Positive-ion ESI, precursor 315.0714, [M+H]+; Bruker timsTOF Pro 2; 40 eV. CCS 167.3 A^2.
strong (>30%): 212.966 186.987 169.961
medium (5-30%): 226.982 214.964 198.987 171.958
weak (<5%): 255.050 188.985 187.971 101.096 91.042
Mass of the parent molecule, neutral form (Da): 314.0630
Precursor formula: C13H20BrN2O2+
From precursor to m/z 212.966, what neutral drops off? C6H14O
What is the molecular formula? C13H19BrN2O2
Degree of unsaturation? 5
Which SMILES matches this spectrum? C(C)(CC)C(OC)C(=O)Nc1cc(C)c(Br)cn1
